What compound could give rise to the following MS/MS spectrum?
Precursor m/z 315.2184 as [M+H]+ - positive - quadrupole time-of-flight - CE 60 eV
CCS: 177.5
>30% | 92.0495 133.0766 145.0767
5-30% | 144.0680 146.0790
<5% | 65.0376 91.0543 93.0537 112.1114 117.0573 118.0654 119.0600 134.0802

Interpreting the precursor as [M+H]+ gives M = 315.2184 - 1.0073, i.e. 314.2111 Da.
With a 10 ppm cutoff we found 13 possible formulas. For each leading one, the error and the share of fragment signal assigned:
C18H26N4O +1.5 ppm, 92%
C15H27FN4O2 -2.2 ppm, 30%
C11H23FN10 +6.4 ppm, 47%
Fragment-based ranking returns C18H26N4O; error = +1.5 ppm, RDBE = 8.
Fragment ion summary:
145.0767 C9H9N2+, loss of C9H18N2O
144.0680 C9H8N2+, loss of C9H19N2O
133.0766 C8H9N2+, loss of C10H18N2O
92.0495 C6H6N+, loss of C12H21N3O
91.0543 C7H7+, loss of C11H20N4O
On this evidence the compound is 1-{3-ethyl-4-[({7-methylimidazo[1,2-a]pyridin-3-yl}methyl)amino]piperidin-1-yl}ethan-1-one (C18H26N4O), SMILES CCC1CN(C(C)=O)CCC1NCc1cnc2cc(C)ccn12.
